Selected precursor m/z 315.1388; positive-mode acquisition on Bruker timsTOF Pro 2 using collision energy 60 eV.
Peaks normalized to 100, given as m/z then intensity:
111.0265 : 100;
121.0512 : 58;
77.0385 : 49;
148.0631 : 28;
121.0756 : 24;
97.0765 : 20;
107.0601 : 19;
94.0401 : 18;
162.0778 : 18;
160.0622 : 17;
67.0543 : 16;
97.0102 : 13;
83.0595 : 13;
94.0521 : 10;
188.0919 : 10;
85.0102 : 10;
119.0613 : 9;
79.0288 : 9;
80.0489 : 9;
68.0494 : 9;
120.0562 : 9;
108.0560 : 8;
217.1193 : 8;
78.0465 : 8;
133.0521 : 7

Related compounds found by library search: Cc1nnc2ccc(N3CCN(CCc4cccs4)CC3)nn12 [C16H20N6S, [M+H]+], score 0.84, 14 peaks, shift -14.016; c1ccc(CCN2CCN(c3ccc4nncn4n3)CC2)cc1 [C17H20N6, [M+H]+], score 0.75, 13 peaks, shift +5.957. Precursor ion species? [M+H]+. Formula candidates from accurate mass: C15H18N6S (+0.5 ppm), C13H25Cl2FN2O (-4.1 ppm), C11H18N6O5 (-7.5 ppm), C19H22O2S (-8.0 ppm), C15H23FN2S2 (+9.1 ppm); 45 CHNOPSFCl formulas within 10 ppm. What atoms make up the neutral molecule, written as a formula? C15H18N6S. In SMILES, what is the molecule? c1csc(CCN2CCN(c3ccc4nncn4n3)CC2)c1.
